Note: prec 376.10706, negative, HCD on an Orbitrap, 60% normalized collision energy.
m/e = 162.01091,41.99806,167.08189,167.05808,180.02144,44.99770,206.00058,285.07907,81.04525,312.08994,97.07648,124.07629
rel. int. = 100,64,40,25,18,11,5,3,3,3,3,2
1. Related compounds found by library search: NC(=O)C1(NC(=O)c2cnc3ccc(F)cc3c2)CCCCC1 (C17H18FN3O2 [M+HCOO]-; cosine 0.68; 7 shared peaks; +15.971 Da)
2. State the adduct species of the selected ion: [M+HCOO]-
3. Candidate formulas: C17H18ClN3O2 (+0.3 ppm), C9H22ClN5O4S (+2.3 ppm), C12H21ClF3N3S (-2.5 ppm), C11H22FNO7S (-3.8 ppm); 26 CHNOPSFCl formulas within 5 ppm
4. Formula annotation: C17H18ClN3O2
5. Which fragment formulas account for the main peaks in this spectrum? 167.08189 C8H11N2O2-, 162.01091 C9H5ClN-, 41.99806 CNO-
6. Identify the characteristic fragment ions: 41.99806 = cyanate
7. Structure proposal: NC(=O)C1(NC(=O)c2ccc(Cl)c3ncccc23)CCCCC1
